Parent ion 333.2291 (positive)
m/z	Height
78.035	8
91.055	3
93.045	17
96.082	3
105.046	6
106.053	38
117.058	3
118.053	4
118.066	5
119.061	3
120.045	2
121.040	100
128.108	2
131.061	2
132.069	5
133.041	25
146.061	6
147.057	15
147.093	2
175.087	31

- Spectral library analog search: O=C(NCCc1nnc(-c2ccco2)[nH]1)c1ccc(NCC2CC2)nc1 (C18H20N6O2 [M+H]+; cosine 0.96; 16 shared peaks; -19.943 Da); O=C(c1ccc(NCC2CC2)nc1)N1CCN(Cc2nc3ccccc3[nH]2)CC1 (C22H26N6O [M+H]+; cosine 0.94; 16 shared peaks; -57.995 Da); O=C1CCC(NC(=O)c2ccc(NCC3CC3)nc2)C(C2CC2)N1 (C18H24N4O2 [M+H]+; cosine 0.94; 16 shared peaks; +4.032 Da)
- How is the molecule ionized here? [M+H]+
- Assigned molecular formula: C18H28N4O2
- Major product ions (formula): 175.087 C10H11N2O+, 147.057 C8H7N2O+, 133.041 C7H5N2O+, 121.040 C6H5N2O+, 106.053 C6H6N2+, 105.046 C6H5N2+, 93.045 C5H5N2+, 78.035 C5H4N+
- Which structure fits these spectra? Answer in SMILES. COC1CC(CN(C)C(=O)c2ccc(NCC3CC3)nc2)N(C)C1
- Which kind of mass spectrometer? Bruker timsTOF Pro 2
- Energy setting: 60 eV
- Collision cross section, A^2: 188.0
